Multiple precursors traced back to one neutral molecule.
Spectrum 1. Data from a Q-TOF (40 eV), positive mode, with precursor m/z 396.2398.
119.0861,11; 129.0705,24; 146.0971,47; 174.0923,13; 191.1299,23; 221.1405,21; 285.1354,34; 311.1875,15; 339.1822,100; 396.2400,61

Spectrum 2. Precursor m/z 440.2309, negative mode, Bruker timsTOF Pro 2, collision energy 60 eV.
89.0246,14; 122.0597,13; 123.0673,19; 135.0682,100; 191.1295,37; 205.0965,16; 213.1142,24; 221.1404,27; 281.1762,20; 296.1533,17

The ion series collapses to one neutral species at 395.2325 from 396.2398 as [M+H]+; 395.2327 from 440.2309 as [M+HCOO]-.
{"formula": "C22H29N5O2", "fragments": "from the [M+HCOO]- precursor, 296.1533 C16H18N5O-, 221.1404 C11H17N4O-, 213.1142 C12H13N4-, 135.0682 C6H7N4-, 123.0673 C5H7N4-", "name": "N-cyclopropyl-4-[({6-[3-(hydroxymethyl)piperidin-1-yl]pyrimidin-4-yl}(methyl)amino)methyl]benzamide", "smiles": "C(O)C1CCCN(c2cc(N(C)Cc3ccc(C(=O)NC4CC4)cc3)ncn2)C1"}
